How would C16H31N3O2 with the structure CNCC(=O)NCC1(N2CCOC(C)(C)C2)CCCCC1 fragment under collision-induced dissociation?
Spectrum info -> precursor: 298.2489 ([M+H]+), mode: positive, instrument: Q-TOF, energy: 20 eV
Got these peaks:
intense, above 30% of base peak at m/z 183.150 [C10H19N2O+],298.249 [C16H32N3O2+].
moderate, 5-30% at m/z 89.071 [C3H9N2O+],112.112 [C7H14N+],116.107 [C6H14NO+].
faint, below 5% at m/z 95.086 [C7H11+].
